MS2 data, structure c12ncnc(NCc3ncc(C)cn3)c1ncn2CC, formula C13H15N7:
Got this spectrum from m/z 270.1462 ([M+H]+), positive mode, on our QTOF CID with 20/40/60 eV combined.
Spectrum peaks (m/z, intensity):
mz_array: [80.049, 107.061, 108.043, 119.036, 135.054, 148.062, 176.093, 270.146]
intensity_array: [71, 139, 77, 92, 107, 198, 127, 999]
ion: [null, "C6H7N2+", null, "C5H3N4+", "C5H5N5+", "C6H6N5+", "C8H10N5+", "C13H16N7+"]
